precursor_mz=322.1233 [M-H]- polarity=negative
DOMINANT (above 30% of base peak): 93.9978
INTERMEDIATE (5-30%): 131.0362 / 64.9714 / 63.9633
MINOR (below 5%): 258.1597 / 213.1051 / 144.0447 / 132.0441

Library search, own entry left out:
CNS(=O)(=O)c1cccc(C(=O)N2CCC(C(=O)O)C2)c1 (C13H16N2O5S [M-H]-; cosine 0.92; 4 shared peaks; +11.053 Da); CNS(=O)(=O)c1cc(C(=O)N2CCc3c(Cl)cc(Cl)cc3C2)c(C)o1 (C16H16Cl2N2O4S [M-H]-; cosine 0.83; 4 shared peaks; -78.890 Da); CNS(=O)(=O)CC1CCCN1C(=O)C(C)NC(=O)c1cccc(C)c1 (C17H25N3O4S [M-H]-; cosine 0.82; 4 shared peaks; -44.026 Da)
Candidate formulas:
C15H21N3O3S (+0.7 ppm), C18H17F4N (+2.7 ppm), C11H20F2N5O2P (-5.2 ppm), C15H21F4NS (-7.8 ppm), C12H22ClF4NO2 (+9.5 ppm); 42 CHNOPSFCl formulas within 10 ppm
What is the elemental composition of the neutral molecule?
C15H21N3O3S
SMILES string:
CNS(=O)(=O)C1CCCN(Cc2ccc(C#N)c(OC)c2)C1
MS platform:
Bruker timsTOF Pro 2
Energy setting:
40 eV
CCS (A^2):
173.1
